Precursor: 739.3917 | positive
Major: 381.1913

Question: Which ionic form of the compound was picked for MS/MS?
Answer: [2M+Na]+
Question: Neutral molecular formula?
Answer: C19H26N4O3
Question: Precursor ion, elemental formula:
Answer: C38H52N8NaO6+
Question: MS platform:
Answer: Bruker timsTOF Pro 2
Question: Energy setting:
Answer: 40 eV
Question: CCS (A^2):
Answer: 257.1
